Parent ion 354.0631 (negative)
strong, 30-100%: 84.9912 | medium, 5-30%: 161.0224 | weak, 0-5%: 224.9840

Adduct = [M-H]-
Formula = C13H16F3NO5S
Smiles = COC(=O)C(NS(=O)(=O)c1ccc(OC(F)(F)F)cc1)C(C)C
Instrument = Bruker timsTOF Pro 2
Collision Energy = 60 eV
Ccs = 171.0
